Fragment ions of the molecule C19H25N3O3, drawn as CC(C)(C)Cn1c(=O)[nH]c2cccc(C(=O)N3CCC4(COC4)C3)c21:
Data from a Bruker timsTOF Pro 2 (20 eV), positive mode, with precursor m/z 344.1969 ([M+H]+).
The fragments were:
strong (>30%): 231.1131 274.1189 344.1973
medium (5-30%): 161.0350 163.0506
CCS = 182.9
